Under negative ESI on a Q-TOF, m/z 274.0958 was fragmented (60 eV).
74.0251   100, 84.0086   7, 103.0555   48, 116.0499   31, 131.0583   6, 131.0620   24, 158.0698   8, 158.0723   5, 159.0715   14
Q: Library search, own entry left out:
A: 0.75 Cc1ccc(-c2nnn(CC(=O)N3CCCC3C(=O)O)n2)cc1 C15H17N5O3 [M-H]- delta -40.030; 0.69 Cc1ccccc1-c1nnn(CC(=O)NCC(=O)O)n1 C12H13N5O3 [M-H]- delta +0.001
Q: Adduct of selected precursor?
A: [M-H]-
Q: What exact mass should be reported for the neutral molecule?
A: 275.1018
Q: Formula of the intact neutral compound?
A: C12H13N5O3
Q: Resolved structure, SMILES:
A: c1cc(C)ccc1-c1nnn(CC(=O)NCC(=O)O)n1
